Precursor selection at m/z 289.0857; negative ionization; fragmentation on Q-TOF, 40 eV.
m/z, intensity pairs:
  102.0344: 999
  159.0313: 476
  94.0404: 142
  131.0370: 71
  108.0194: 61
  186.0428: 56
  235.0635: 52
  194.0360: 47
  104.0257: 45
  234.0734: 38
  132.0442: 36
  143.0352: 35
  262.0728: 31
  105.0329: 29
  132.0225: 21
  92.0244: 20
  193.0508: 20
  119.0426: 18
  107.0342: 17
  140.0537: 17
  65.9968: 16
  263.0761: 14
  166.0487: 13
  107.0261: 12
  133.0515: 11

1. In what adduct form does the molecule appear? [M-H]-
2. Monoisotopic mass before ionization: 290.0916
3. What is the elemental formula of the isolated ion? C15H9N6O-
4. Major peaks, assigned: 262.0728 C14H8N5O-; 194.0360 C11H4N3O-; 186.0428 C8H4N5O-; 143.0352 C7H3N4-; 132.0442 C8H6NO-; 108.0194 C4H2N3O-; 102.0344 C7H4N-; 94.0404 C4H4N3-
5. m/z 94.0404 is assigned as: C4H4N3-
6. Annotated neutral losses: CHN (hydrogen cyanide) to 262.0728
7. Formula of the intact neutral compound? C15H10N6O
8. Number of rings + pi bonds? 14
9. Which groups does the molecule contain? amide, nitrile, benzene ring, pyrazole, pyrimidine
10. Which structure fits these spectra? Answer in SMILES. N#Cc1ccc(C(=O)Nc2cnn(-c3ncccn3)c2)cc1
